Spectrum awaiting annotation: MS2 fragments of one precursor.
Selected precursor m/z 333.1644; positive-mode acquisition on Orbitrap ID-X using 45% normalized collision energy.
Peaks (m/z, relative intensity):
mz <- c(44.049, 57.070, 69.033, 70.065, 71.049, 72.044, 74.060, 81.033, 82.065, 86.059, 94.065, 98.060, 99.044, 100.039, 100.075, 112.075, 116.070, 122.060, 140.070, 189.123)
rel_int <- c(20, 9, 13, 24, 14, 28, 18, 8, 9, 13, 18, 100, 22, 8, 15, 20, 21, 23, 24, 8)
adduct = [M+H]+
neutral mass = 332.1584
precursor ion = C14H25N2O7+
fragments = 140.070 C7H10NO2+; 122.060 C7H8NO+; 116.070 C5H10NO2+; 112.075 C6H10NO+; 99.044 C5H7O2+; 98.060 C5H8NO+; 72.044 C3H6NO+; 70.065 C4H8N+
formula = C14H24N2O7
rdbe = 4
class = Organoheterocyclic compounds > Dioxanes > 1,4-dioxanes
groups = ketone; alcohol; secondary amine
name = Spectinomycin
smiles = CNC1C(O)C(NC)C2OC3(O)C(=O)CC(C)OC3OC2C1O
main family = Streptomycetaceae
